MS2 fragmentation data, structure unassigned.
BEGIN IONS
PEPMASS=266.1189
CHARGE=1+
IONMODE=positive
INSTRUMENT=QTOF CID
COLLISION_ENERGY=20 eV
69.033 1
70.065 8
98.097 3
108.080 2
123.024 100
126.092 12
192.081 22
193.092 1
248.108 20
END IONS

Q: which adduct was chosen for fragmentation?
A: [M+H]+
Q: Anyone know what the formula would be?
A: C14H16FNO3
Q: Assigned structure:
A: N(CC(C)C(=O)O)(C(=O)c1ccccc1F)C1CC1
